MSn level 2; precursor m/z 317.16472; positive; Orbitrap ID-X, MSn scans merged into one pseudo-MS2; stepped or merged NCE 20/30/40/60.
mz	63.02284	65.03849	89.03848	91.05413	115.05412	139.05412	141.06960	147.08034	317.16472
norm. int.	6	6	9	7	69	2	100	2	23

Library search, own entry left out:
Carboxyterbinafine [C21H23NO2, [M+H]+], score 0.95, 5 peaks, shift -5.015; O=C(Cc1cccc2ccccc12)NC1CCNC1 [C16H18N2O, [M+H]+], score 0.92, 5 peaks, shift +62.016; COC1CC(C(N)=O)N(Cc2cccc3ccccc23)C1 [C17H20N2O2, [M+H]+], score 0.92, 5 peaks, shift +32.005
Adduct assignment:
[M+H]+
What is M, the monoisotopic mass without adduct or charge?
316.1576
Formula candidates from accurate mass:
C21H20N2O (-0.4 ppm), C13H22ClFN6 (-1.3 ppm), C10H23ClF2N6O (-4.9 ppm); 17 CHNOPSFCl formulas within 5 ppm
Chemical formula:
C21H20N2O
Main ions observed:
141.06960 C11H9+; 91.05413 C7H7+
The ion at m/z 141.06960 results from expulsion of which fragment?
C10H12N2O
Present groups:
alcohol, benzene ring, imidazole
Q: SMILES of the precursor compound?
OCCCc1nc2ccccc2n1Cc1cccc2ccccc12
